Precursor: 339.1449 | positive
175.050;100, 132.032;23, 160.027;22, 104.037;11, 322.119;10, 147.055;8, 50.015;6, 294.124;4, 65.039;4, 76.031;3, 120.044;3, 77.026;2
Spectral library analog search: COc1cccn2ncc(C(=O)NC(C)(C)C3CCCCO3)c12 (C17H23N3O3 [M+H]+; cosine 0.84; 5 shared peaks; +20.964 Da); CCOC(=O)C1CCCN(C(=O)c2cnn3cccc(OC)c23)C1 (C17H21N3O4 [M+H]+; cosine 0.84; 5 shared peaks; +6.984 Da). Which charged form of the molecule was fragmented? [M+H]+. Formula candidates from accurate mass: C18H18N4O3 (-0.8 ppm), C9H20FN8O3P (-1.1 ppm), C10H20ClFN8O2 (-1.6 ppm), C12H19N8O2P (+2.3 ppm); 27 CHNOPSFCl formulas within 5 ppm. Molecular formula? C18H18N4O3. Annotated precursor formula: C18H19N4O3+. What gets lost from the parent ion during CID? H3N (ammonia) to 322.119. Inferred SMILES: COc1ccn2ncc(C(=O)NC(Cc3ccccc3)C(N)=O)c2c1. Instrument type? Orbitrap ID-X, MSn scans merged into one pseudo-MS2. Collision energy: merged NCE 15/20/40/60.
